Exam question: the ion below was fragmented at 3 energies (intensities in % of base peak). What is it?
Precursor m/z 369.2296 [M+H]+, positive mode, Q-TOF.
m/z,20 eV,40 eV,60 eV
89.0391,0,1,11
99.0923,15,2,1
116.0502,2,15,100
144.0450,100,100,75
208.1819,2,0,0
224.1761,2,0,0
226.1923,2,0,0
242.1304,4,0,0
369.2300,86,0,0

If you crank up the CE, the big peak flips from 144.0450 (C9H6NO+) to 116.0502 (C8H6N+).
Q: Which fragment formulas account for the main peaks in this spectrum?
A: 144.0450 C9H6NO+, 116.0502 C8H6N+, 99.0923 C5H11N2+
Q: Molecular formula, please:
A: C21H28N4O2
Q: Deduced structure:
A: O=C(CN1CCN(C(=O)c2ccc3cc[nH]c3c2)CC1)NC1CCCCC1
